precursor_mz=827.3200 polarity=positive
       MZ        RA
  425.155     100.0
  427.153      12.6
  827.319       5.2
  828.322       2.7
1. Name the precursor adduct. [2M+Na]+
2. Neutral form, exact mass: 402.1647
3. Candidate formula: C18H30N2O4S2
4. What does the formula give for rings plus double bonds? 5
5. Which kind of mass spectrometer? Bruker timsTOF Pro 2
6. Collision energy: 20 eV
7. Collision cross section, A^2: 284.6
